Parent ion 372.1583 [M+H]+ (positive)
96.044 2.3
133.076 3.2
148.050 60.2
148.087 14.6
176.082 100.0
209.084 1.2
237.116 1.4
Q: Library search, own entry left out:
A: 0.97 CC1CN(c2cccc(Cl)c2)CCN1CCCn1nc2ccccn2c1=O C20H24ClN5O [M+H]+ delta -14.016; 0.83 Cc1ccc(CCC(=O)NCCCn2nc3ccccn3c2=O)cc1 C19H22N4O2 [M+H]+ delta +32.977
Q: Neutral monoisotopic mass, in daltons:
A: 371.1513
Q: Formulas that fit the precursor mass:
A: C10H23F5N5O2P (+0.2 ppm), C19H22ClN5O (-0.7 ppm), C16H22FN3O6 (+4.7 ppm), C17H21N7OS (-4.9 ppm); 38 CHNOPSFCl formulas within 5 ppm
Q: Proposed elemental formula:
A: C19H22ClN5O
Q: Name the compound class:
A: Piperazines
Q: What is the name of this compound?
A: trazodone
Q: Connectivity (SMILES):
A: O=c1n(CCCN2CCN(c3cccc(Cl)c3)CC2)nc2ccccn12
Q: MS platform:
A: Orbitrap ID-X
Q: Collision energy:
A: NCE 45%
